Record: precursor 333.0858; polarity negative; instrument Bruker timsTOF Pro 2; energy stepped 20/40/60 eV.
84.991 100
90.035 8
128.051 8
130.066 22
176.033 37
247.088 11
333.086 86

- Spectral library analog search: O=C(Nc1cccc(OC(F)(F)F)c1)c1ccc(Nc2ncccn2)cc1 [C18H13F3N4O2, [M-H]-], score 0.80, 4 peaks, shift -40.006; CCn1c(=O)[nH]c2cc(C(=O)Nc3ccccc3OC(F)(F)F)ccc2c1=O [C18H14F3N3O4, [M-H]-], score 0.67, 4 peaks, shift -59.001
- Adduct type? [M-H]-
- Chemical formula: C17H13F3N2O2
- Which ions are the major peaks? 247.088 C16H11N2O-; 176.033 C7H5F3NO-; 130.066 C9H8N-; 128.051 C9H6N-; 90.035 C6H4N-; 84.991 CF3O-
- Rings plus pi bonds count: 11
- Structure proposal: O=C(Cc1c[nH]c2ccccc12)Nc1ccccc1OC(F)(F)F
